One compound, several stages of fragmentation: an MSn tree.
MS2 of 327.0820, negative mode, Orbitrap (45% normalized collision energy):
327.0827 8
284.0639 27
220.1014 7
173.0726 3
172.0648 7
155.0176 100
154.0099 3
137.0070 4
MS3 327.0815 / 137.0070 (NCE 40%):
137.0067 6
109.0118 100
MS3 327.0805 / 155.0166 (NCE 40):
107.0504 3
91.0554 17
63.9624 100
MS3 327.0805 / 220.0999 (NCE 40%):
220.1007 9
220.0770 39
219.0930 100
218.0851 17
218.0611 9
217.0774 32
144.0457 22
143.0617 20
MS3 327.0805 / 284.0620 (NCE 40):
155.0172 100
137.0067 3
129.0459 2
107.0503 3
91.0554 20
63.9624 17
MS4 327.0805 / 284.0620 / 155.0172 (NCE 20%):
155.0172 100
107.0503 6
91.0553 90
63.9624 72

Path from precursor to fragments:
C17H15N2O3S-, minus C10H10N2O2 gives C7H5OS-
C17H15N2O3S-, minus C10H8N2O gives C7H7O2S-
C17H15N2O3S-, minus C2H3O gives C15H12N2O2S-, minus C8H5N2 gives C7H7O2S-
{"adduct": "[M-H]-", "formula": "C17H16N2O3S", "smiles": "O=S(=O)(Nc1ccc(-c2cnc(C)o2)cc1)c1ccccc1C"}
